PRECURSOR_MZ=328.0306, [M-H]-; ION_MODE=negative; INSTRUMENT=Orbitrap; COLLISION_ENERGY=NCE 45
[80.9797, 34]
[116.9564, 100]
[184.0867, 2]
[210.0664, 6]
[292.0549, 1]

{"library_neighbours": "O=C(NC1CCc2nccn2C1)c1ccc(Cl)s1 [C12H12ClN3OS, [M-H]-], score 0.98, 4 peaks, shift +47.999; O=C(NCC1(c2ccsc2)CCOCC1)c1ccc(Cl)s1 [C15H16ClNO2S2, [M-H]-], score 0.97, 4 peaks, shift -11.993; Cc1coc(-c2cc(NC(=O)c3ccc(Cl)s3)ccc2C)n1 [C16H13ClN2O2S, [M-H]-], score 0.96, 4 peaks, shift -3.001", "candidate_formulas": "C12H10F2N3O4P (+0.5 ppm), C7H13F5N3O2PS (-2.3 ppm), C16H12ClN3OS (-3.3 ppm), C9H17ClN3O4PS (+3.9 ppm); 44 CHNOPSFCl formulas within 5 ppm", "formula": "C16H12ClN3OS", "fragments": "210.0664 C12H8N3O-", "smiles": "Cc1ccc(-c2ncc(NC(=O)c3ccc(Cl)s3)cn2)cc1"}
